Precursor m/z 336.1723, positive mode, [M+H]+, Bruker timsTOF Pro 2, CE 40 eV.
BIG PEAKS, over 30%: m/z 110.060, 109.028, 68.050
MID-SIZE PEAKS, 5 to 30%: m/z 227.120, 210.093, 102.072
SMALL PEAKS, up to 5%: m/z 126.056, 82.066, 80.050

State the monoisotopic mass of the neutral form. 335.1645
Report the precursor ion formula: C17H23FN3O3+
What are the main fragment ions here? 210.093 C11H13FNO2+, 110.060 C6H8NO+, 109.028 C6H5O2+, 102.072 C5H9FN+, 68.050 C4H6N+
The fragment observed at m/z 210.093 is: C11H13FNO2+
Name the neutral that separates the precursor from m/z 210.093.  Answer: C6H10N2O
Which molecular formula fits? C17H22FN3O3
How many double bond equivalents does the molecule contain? 8
Groups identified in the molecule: amide, tertiary amine, pyrrolidine, furan
Enter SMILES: Cc1noc(C)c1CN1CC(F)CC1CNC(=O)c1ccoc1C
